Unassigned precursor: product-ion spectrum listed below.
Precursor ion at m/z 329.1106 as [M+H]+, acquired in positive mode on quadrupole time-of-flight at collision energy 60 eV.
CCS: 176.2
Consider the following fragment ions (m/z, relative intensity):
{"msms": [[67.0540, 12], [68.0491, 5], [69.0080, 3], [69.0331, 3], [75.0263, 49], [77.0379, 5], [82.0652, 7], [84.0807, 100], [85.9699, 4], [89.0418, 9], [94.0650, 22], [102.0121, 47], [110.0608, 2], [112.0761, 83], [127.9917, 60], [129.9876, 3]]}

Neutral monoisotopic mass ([M+H]+): 329.1106 - 1.0073 = 328.1033 Da
Formula: C13H20N4O2S2, +1.7 ppm, RDBE 6 (one of 71 candidates at 10 ppm).
Can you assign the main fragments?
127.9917 C3H2N3OS+, loss of C10H19NOS
112.0761 C6H10NO+, loss of C7H11N3OS2
102.0121 C2H4N3S+, loss of C11H17NO2S
94.0650 C6H8N+, loss of C7H13N3O2S2
84.0807 C5H10N+, loss of C8H11N3O2S2; tetrahydropyridinium (piperidine type)
75.0263 C3H7S+, loss of C10H14N4O2S
67.0540 C5H7+, loss of C8H14N4O2S2
With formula C13H20N4O2S2, the structure that explains the spectrum is C1(C(=O)Nc2nncs2)CCN(C(=O)CC(C)SC)CC1.
